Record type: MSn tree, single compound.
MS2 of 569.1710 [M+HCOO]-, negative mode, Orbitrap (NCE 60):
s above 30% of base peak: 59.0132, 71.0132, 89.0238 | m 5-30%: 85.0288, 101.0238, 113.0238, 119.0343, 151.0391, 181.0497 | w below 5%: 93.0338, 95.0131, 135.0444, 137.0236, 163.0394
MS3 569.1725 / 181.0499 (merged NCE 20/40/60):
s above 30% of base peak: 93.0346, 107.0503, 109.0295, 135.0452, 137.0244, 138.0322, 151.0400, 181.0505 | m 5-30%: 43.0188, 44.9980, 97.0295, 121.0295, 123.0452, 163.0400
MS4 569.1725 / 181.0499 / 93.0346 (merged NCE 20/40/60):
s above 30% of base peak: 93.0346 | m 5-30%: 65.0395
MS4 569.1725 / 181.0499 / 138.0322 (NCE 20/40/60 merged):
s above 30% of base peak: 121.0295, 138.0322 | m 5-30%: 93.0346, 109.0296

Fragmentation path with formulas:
C22H33O17-, minus C13H24O13 gives C9H9O4-, minus C3H4O3 gives C6H5O-
C22H33O17-, minus C13H24O13 gives C9H9O4-, minus C2H3O gives C7H6O3-
{"formula": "C21H32O15", "np_class": "Terpenoids; Monoterpenoids; Iridoids monoterpenoids", "smiles": "OCC1OC(OCC2OC(OC3OC=CC4C(O)C5OC5(CO)C34)C(O)C(O)C2O)C(O)C(O)C1O", "name": "Rehmannioside A", "reported_from": "Rehmannia glutinosa"}
